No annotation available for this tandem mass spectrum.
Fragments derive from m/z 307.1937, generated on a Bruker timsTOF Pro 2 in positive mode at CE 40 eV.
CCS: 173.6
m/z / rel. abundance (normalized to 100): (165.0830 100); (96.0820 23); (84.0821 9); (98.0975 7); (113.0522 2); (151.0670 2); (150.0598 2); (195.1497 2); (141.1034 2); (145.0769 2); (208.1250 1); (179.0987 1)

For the [M+H]+ case the neutral comes to 307.1937 - 1.0073 = 306.1864 Da.
The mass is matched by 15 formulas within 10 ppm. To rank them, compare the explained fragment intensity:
C16H23FN4O +2.7 ppm, 100%
C11H26N6O2S +8.6 ppm, 97%
C9H20F2N10 +7.8 ppm, 32%
Discriminating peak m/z 113.0522: C16H23FN4O explains as C5H6FN2+; C11H26N6O2S has no candidate.
Top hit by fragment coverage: C16H23FN4O [+2.7 ppm, RDBE 7]
Fragment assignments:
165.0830 C9H10FN2+, loss of C7H14N2O
98.0975 C6H12N+, loss of C10H12FN3O
96.0820 C6H10N+, loss of C10H14FN3O
84.0821 C5H10N+, loss of C11H14FN3O; tetrahydropyridinium (piperidine type)
Which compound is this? 2-{4-[(3-fluoropyridin-2-yl)amino]piperidin-1-yl}-1-(pyrrolidin-1-yl)ethan-1-one, C16H23FN4O, SMILES O=C(CN1CCC(Nc2ncccc2F)CC1)N1CCCC1.
